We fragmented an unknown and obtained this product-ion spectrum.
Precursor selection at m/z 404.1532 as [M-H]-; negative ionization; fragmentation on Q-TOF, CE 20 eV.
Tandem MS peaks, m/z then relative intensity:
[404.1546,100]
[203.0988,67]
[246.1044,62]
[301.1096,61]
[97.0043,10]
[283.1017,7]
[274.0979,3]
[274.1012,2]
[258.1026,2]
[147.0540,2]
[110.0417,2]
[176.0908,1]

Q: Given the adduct [M-H]-, what is the neutral mass? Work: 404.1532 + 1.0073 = 405.1605 Da.
Taking C22H20FN5O2 from the 119 candidates at 10 ppm (+0.9 ppm error, RDBE 15).
Annotated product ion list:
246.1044 C13H13FN3O-, loss of C9H6N2O
203.0988 C12H12FN2-, loss of C10H7N3O2
Substructure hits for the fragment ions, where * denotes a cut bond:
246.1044 *NC(=O)c1cnn(-c2ccc(F)cc2)c1C(C)C
203.0988 *c1cnn(-c2ccc(F)cc2)c1C(C)C
This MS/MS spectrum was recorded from CC(C)c1c(C(=O)NCc2nc(-c3ccccc3)no2)cnn1-c1ccc(F)cc1, which has the formula C22H20FN5O2.
